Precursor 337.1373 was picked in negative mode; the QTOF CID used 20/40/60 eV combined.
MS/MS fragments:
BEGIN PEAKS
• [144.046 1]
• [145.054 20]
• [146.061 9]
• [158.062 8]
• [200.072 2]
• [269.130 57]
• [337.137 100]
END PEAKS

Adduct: [M-H]-
Formula: C17H20F2N2O3
Smiles: O=C1Cc2cc(CCCC(=O)N3CCC(OC(F)F)C3)ccc2N1
